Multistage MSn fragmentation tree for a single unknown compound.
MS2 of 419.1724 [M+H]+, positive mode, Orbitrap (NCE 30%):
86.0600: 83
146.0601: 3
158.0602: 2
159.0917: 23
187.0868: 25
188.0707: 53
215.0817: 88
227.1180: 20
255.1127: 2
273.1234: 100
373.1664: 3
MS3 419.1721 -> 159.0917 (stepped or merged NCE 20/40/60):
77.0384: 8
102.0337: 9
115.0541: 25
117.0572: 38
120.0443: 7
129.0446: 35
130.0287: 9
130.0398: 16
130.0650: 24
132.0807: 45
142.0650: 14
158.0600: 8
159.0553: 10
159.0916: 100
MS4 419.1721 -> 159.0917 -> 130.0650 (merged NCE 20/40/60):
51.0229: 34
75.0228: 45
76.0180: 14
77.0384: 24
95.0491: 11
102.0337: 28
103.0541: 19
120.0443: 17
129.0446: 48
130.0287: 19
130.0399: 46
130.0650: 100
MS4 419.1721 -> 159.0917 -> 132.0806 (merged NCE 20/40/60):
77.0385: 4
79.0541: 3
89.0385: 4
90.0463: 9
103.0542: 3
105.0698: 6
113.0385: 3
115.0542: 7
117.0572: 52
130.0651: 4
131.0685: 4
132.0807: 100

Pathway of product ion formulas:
C23H23N4O4+ -(C13H12N2O4)-> C10H11N2+ -(CH3N)-> C9H8N+
C23H23N4O4+ -(C13H12N2O4)-> C10H11N2+ -(CHN)-> C9H10N+
Assigned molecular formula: C23H22N4O4. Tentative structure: O=C(CCCn1cnc2ccccc2c1=O)NC(Cc1c[nH]c2ccccc12)C(=O)O.
